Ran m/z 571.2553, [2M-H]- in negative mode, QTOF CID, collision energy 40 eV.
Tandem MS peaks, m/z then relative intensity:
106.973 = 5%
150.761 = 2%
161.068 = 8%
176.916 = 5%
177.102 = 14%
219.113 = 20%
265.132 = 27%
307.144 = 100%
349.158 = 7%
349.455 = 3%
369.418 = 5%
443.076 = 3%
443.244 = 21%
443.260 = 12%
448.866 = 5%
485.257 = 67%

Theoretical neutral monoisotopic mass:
286.1317
What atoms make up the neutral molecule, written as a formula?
C16H18N2O3
Structure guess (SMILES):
C1Cc2occc2C(NC(=O)c2ccc(C)nc2OC)C1
Exam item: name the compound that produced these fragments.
2-methoxy-6-methyl-N-(4,5,6,7-tetrahydro-1-benzofuran-4-yl)pyridine-3-carboxamide
